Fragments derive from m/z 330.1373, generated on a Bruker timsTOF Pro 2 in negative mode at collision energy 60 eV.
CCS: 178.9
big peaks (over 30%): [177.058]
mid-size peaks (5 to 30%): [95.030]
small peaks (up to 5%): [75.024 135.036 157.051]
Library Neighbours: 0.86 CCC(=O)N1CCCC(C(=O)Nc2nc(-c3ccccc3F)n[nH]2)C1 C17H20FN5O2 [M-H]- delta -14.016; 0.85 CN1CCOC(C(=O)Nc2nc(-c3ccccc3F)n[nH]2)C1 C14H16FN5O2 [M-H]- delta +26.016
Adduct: [M-H]-
Formula: C16H18FN5O2
Fragments: 177.058 C8H6FN4-; 157.051 C8H5N4-; 95.030 C6H4F-; 75.024 C6H3-
Smiles: O=C(CCCNC(=O)C1CC1)Nc1nc(-c2ccccc2F)n[nH]1
Name: 4-(cyclopropylformamido)-N-[3-(2-fluorophenyl)-1H-1,2,4-triazol-5-yl]butanamide
